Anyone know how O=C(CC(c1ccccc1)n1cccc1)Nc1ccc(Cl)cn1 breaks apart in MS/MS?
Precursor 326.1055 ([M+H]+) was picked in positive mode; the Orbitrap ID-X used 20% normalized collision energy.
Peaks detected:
large [>30%] | 129.0213,156.0806,259.0633,308.0950
medium [5-30%] | 131.0491,155.0006,180.0809,198.0913,217.0529,241.0527
small [<5%] | 105.0698
